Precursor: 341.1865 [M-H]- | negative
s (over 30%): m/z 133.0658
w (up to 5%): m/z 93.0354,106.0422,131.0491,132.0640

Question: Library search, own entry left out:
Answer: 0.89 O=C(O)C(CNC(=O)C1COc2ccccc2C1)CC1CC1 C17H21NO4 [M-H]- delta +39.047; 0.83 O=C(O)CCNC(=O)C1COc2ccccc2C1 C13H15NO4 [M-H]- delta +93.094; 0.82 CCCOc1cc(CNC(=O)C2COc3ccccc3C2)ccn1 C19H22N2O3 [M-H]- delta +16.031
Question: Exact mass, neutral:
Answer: 342.1943
Question: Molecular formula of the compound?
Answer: C20H26N2O3
Question: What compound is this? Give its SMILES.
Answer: Cc1c(C(C)NC(=O)NC2CCCC3OCCC23)oc2ccccc12
Question: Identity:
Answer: 1-[(1S)-1-(3-methyl-1-benzofuran-2-yl)ethyl]-3-(octahydro-1-benzofuran-4-yl)urea
Question: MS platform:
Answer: Bruker timsTOF Pro 2
Question: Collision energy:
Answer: 60 eV
Question: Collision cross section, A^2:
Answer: 190.3
